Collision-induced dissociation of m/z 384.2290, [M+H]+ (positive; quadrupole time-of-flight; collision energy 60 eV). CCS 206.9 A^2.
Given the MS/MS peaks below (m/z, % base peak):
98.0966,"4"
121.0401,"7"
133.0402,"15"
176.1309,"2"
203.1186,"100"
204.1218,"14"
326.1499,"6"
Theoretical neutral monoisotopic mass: 383.2209
Assign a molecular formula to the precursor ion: C22H30N3O3+
What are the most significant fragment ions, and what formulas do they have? 326.1499 C18H20N3O3+, 203.1186 C12H15N2O+, 133.0402 C7H5N2O+, 121.0401 C6H5N2O+, 98.0966 C6H12N+
Determine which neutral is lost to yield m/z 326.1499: C4H10
Determine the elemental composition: C22H29N3O3
Double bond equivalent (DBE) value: 10
Groups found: amide, aniline nitrogen, benzene ring, pyridine
SMILES: CCOc1ccc(OCC)c(NC(=O)c2ccc(N3CCCCCC3)nc2)c1
